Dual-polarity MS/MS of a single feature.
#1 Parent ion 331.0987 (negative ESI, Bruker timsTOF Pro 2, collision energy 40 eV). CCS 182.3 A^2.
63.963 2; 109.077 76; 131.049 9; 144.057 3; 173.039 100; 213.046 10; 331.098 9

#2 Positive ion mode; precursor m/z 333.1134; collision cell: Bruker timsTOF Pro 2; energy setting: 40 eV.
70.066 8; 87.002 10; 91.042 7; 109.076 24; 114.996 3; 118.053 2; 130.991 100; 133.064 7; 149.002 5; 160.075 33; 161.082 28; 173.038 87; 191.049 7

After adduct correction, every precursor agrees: 332.1060 from 331.0987 as [M-H]-, 332.1061 from 333.1134 as [M+H]+.
{"formula": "C14H16N6O2S", "fragments": "from the [M-H]- precursor, 173.039 C6H9N2O2S-, 144.057 C8H6N3-, 109.077 C6H9N2-", "smiles": "CC(C)n1cnc(S(=O)(=O)Nc2ncn(-c3ccccc3)n2)c1", "name": "N-(1-phenyl-1H-1,2,4-triazol-3-yl)-1-(propan-2-yl)-1H-imidazole-4-sulfonamide"}
